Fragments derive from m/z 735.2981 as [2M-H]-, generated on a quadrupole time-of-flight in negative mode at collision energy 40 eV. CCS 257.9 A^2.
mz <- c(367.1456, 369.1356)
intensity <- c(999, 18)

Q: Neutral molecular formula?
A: C16H24N4O4S
